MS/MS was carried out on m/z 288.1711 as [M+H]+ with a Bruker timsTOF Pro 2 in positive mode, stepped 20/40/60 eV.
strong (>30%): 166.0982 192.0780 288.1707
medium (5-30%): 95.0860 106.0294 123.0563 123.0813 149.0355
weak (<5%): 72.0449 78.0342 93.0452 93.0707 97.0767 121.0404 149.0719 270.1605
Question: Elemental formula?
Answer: C16H21N3O2
Question: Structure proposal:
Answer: CN(C)C(=O)c1ccc(NC(=O)CC2=CCCCC2)nc1
